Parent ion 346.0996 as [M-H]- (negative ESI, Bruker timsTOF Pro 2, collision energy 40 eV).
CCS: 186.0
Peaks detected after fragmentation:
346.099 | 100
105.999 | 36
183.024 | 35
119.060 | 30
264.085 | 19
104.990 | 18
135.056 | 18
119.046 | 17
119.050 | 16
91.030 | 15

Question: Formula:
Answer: C14H22ClN3O3S
Question: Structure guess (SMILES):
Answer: CCNc1ncc(S(=O)(=O)N(C)CC2CCCOC2)cc1Cl
